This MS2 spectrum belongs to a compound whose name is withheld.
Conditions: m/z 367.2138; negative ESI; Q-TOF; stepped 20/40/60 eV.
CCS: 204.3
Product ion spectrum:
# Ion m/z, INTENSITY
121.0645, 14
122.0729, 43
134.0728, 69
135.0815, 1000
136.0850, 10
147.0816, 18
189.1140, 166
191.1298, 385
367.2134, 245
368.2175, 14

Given [M-H]-, one obtains M = 367.2138 + 1.0073 = 368.2211 Da.
Mass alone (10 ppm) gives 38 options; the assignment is C21H28N4O2, error -0.4 ppm, RDBE 10.
Annotated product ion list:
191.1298 C10H15N4-, loss of C11H12O2
189.1140 C10H13N4-, loss of C11H14O2
135.0815 C9H11O-, loss of C12H16N4O
134.0728 C7H8N3-, loss of C14H19NO2
122.0729 C6H8N3-, loss of C15H19NO2
Likely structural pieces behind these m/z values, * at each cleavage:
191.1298 *N1CCCC(c2n[nH]c(C3CC3)n2)C1
189.1140 *N1CCCC(c2n[nH]c(C3CC3)n2)C1
135.0815 *Oc1c(C)cc(C)cc1C
122.0729 *C(*)c1n[nH]c(C2CC2)n1
Everything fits Cc1cc(C)c(OCC(=O)N2CCCC(c3n[nH]c(C4CC4)n3)C2)c(C)c1, a C21H28N4O2 molecule.
